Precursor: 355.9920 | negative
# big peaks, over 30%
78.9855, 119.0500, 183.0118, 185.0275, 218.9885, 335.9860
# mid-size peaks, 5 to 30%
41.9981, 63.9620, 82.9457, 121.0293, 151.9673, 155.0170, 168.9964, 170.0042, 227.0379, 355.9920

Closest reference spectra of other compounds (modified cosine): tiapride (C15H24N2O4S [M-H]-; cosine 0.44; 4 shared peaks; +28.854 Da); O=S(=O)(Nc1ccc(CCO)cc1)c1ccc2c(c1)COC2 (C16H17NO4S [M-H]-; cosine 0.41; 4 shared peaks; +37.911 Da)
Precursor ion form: [M-H]-
Formula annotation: C12H14Cl2FNO4S
Assigned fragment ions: 335.9860 C12H12Cl2NO4S-; 185.0275 C8H9O3S-; 78.9855 CH3O2S-
Identify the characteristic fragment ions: 41.9981 = cyanate
Compound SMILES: CS(=O)(=O)c1ccc(C(O)C(CF)NC(=O)C(Cl)Cl)cc1
Which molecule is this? Florfenicol
Which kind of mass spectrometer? Orbitrap ID-X
Which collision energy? stepped or merged NCE 15/20/60
